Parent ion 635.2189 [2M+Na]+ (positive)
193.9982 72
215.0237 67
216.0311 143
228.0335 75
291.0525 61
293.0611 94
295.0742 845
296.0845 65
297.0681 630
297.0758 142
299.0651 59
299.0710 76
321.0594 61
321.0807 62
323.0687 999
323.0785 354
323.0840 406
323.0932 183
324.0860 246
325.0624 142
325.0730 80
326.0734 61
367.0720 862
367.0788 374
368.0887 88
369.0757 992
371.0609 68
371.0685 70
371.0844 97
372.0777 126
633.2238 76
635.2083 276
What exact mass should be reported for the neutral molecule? 306.1150
Based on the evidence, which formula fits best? C14H18N4O2S
Instrument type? Bruker timsTOF Pro 2
Which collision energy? stepped 20/40/60 eV
Collision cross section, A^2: 252.2
